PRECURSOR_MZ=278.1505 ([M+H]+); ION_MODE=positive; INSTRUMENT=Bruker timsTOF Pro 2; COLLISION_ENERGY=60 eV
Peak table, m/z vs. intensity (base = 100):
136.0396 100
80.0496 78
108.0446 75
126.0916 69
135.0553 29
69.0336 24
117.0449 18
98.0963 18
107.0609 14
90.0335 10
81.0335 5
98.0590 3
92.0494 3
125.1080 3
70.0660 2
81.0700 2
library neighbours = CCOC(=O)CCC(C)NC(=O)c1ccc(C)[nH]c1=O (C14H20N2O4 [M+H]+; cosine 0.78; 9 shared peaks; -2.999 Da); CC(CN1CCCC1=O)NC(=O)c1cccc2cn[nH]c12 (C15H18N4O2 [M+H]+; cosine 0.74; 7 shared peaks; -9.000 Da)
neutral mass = 277.1426
formula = C14H19N3O3
precursor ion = C14H20N3O3+
fragments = 136.0396 C7H6NO2+, 135.0553 C7H7N2O+, 126.0916 C7H12NO+, 117.0449 C7H5N2+, 108.0446 C6H6NO+, 98.0963 C6H12N+, 80.0496 C5H6N+, 69.0336 C4H5O+
smiles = Cc1ccc(C(=O)NC(C)CN2CCCC2=O)c(=O)[nH]1
